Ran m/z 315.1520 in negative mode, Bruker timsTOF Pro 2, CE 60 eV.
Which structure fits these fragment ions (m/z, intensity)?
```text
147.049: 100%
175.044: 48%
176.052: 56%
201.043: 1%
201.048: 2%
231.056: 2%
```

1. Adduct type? [M-H]-
2. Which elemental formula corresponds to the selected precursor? C18H20FN2O2-
3. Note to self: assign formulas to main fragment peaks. 176.052 C10H7FNO-, 175.044 C10H6FNO-, 147.049 C9H6FN-
4. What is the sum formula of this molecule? C18H21FN2O2
5. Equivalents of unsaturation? 9
6. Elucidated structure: Cc1cc(F)cc2c(=O)c(C(=O)N3CC(C)(C)C3(C)C)c[nH]c12
